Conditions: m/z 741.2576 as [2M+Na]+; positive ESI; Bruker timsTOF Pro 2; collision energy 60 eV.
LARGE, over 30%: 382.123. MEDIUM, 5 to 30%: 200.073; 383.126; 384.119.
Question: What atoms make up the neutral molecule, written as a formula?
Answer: C15H25N3O3S2
Question: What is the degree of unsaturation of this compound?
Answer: 5
Question: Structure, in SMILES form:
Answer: CC1(C)CCN(C(=O)NC(C)c2ncc(CC)s2)CCS1(=O)=O
